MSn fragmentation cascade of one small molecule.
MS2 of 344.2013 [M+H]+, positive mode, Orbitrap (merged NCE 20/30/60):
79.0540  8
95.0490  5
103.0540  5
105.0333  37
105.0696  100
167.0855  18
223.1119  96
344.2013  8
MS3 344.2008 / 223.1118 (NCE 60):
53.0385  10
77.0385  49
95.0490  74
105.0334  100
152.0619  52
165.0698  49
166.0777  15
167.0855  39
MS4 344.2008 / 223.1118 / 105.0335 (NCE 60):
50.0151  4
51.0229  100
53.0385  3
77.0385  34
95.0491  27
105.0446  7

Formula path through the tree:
C24H26NO+, minus C8H11N gives C16H15O+, minus C9H10 gives C7H5O+
FORMULA: C24H25NO
SMILES: CC(c1ccccc1)N1CCC1C(O)(c1ccccc1)c1ccccc1
